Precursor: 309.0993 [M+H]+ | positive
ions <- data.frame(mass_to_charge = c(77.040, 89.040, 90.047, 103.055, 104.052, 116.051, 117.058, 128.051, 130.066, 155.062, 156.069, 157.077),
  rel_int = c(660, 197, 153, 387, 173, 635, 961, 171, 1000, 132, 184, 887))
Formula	C16H12N4O3
Fragments	157.077 C10H9N2+, 156.069 C10H8N2+, 155.062 C10H7N2+, 128.051 C9H6N+, 77.040 C6H5+
Smiles	O=c1oc(-c2ccco2)nn1Cc1ccn(-c2ccccc2)n1
Instrument	Bruker timsTOF Pro 2
Collision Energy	60 eV
